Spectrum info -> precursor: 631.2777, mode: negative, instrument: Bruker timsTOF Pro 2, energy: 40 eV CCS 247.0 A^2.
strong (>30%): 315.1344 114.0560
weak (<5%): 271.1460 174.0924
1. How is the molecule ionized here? [2M-H]-
2. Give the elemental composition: C17H20N2O4
3. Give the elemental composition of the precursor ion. C34H39N4O8-
4. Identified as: 1-[1-(4-methylphenyl)-2-oxopyrrolidine-3-carbonyl]pyrrolidine-3-carboxylic acid
5. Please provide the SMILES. Cc1ccc(N2CCC(C(=O)N3CCC(C(=O)O)C3)C2=O)cc1
